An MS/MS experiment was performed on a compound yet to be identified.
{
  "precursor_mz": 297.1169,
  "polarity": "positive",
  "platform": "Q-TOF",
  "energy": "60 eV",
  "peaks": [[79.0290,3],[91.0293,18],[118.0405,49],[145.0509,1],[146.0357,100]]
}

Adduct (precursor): [M+H]+. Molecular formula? C13H14F2N4O2. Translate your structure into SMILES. O=C(NC1CCCC(F)(F)C1O)c1cnn2cccnc12.
